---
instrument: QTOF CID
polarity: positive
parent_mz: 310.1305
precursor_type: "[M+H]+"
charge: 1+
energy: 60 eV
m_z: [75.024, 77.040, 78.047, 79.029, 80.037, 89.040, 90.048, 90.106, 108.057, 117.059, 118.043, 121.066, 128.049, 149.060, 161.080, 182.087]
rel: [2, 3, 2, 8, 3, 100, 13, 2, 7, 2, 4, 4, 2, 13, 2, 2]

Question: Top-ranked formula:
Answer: C16H15N5O2
Question: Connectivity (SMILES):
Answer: COCc1ccc(C(=O)Nc2cnn(-c3ncccn3)c2)cc1
